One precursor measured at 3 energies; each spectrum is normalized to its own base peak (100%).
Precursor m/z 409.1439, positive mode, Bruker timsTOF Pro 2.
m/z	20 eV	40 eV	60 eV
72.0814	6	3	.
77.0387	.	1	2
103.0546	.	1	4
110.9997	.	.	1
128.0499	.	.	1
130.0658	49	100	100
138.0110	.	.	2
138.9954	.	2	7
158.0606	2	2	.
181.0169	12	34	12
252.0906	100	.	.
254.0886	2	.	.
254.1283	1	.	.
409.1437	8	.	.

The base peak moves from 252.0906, C12H15ClN3O+, at the lowest energy to 130.0658, C9H8N+, at the highest.
Question: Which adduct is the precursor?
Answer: [M+H]+
Question: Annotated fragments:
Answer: 252.0906 C12H15ClN3O+; 181.0169 C8H6ClN2O+; 130.0658 C9H8N+
Question: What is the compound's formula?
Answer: C22H21ClN4O2
Question: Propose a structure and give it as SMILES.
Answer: CCCN(Cc1nnc(-c2ccccc2Cl)o1)C(=O)Cc1c[nH]c2ccccc12
